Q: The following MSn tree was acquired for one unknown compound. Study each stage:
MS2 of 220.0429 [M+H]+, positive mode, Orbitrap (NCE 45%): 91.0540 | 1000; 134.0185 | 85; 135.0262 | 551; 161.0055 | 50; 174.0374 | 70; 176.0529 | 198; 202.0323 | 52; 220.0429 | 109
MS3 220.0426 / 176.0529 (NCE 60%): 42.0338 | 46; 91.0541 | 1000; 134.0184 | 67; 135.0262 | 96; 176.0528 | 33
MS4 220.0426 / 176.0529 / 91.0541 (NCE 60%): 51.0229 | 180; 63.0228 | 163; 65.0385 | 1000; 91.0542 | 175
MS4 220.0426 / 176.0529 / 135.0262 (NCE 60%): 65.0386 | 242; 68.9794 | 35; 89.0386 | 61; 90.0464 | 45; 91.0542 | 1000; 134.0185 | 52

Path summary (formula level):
C11H10NO2S+, minus CO2 gives C10H10NS+, minus C2H3N gives C8H7S+
Formula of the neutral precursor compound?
C11H9NO2S
Which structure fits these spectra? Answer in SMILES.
Cc1nc(-c2ccc(C(=O)O)cc2)cs1
